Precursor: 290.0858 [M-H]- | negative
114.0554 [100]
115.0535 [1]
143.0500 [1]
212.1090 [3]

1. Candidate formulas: C15H17NO3S (+0.6 ppm), C10H20F3NOS2 (-2.6 ppm), C10H12F3N5O2 (-4.2 ppm), C8H14FN7O2S (+5.9 ppm); 32 CHNOPSFCl formulas within 10 ppm
2. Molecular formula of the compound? C15H17NO3S
3. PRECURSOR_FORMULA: C15H16NO3S-
4. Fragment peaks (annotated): 114.0554 C5H8NO2-
5. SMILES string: O=C(O)C1CCCN1C(=O)C1SCCc2ccccc21
6. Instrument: Bruker timsTOF Pro 2
7. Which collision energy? 40 eV
8. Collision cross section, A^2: 236.3
